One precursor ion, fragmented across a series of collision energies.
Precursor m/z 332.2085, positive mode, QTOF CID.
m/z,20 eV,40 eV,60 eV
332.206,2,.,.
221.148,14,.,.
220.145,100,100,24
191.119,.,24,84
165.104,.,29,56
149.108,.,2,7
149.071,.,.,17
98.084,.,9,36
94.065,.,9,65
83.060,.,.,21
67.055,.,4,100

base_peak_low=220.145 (C12H18N3O+); base_peak_high=67.055 (C5H7+)
1. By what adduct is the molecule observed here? [M+H]+
2. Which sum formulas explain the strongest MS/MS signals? 220.145 C12H18N3O+; 191.119 C11H15N2O+; 165.104 C9H13N2O+; 149.071 C8H9N2O+; 98.084 C5H10N2+; 94.065 C6H8N+; 83.060 C4H7N2+; 67.055 C5H7+
3. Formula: C17H25N5O2
4. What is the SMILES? CC(C)c1noc(CN2CCN(C(=O)C3(C#N)CCCC3)CC2)n1
5. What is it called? 1-(4-{[3-(propan-2-yl)-1,2,4-oxadiazol-5-yl]methyl}piperazine-1-carbonyl)cyclopentane-1-carbonitrile
